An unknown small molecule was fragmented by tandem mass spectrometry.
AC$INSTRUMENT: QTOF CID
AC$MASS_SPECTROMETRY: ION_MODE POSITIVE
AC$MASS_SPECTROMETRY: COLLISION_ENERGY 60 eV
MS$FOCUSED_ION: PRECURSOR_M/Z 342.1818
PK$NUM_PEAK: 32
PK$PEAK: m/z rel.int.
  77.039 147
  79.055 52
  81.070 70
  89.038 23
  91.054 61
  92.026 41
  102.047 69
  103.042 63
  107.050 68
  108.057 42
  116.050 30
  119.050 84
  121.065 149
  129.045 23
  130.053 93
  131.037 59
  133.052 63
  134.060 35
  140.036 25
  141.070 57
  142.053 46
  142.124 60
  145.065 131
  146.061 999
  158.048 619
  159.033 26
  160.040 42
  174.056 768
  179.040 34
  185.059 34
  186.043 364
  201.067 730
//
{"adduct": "[M+H]+", "formula": "C19H23N3O3", "rdbe": "10", "groups": "amide; methoxy; benzene ring; morpholine; pyrazole", "smiles": "COc1ccc(-c2n[nH]cc2C(=O)N2CCOC3CCCCC32)cc1", "name": "4-[3-(4-methoxyphenyl)-1H-pyrazole-4-carbonyl]-octahydro-2H-1,4-benzoxazine"}
